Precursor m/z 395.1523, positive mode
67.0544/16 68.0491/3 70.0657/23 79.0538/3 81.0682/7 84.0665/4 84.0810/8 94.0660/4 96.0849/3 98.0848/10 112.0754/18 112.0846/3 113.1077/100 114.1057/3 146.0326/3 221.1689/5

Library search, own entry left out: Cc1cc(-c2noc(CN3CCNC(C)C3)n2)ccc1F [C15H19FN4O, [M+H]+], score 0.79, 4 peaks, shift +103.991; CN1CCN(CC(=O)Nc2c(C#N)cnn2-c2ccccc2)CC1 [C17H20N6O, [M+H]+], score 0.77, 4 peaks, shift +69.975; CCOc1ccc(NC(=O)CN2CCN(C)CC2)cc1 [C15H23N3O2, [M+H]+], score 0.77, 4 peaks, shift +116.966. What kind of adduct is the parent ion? [M+Na]+. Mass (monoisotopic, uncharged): 372.1620. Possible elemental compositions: C14H27F3N4S2 (+0.4 ppm), C19H24N4O2S (+2.9 ppm), C17H26FN2O4P (+4.5 ppm); 82 CHNOPSFCl formulas within 10 ppm. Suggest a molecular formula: C19H24N4O2S. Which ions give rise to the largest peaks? 113.1077 C6H13N2+, 70.0657 C4H8N+, 67.0544 C5H7+. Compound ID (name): 2-(cyclopent-2-en-1-yl)-1-(4-{1-[3-(thiophen-2-yl)-1,2,4-oxadiazol-5-yl]ethyl}piperazin-1-yl)ethan-1-one. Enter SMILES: CC(c1nc(-c2cccs2)no1)N1CCN(C(=O)CC2C=CCC2)CC1. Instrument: Bruker timsTOF Pro 2. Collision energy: 60 eV. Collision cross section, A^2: 185.7.
